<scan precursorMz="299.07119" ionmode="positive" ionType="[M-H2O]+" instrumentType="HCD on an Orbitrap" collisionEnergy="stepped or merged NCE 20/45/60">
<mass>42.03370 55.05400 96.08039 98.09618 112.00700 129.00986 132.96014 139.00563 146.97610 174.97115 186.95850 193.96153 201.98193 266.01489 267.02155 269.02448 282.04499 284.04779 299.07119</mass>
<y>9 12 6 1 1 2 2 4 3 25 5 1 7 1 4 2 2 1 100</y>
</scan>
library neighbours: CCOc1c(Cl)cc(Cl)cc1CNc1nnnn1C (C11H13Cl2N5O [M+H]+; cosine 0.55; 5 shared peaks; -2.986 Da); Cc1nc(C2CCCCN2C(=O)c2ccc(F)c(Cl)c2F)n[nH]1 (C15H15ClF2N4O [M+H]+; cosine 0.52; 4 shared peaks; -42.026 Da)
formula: C15H15N3O3S
precursor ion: C15H13N3O2S+
smiles: Cn1c(=O)n(CC2CCCO2)c(=O)c2c3cccnc3sc21
